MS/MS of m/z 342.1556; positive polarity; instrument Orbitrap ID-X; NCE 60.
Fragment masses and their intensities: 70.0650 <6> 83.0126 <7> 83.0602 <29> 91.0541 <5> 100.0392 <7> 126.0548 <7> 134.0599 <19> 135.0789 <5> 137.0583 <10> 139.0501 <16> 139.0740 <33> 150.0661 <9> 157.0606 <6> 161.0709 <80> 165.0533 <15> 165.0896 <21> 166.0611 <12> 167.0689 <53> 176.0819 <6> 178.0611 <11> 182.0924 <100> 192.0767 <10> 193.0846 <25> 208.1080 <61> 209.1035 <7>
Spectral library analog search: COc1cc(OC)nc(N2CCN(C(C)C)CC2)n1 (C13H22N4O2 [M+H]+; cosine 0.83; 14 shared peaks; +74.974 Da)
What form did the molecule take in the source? [M+H]+
Computed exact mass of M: 341.1488
Formulas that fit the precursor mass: C17H19N5O3 (-1.4 ppm), C12H28ClN5S2 (+2.5 ppm), C14H25F2NO4S (+3.2 ppm), C14H28FNO3S2 (-3.3 ppm), C14H20FN5O4 (-4.7 ppm); 23 CHNOPSFCl formulas within 5 ppm
Deduce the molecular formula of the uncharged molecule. C17H19N5O3
Determine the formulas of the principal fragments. 208.1080 C10H14N3O2+, 182.0924 C8H12N3O2+, 167.0689 C7H9N3O2+, 161.0709 C9H9N2O+, 139.0740 C6H9N3O+
Predicted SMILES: COc1cc(OC)nc(N2CCN(c3nc4ccccc4o3)CC2)n1
Name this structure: 2-[4-(4,6-dimethoxypyrimidin-2-yl)piperazin-1-yl]-1,3-benzoxazole
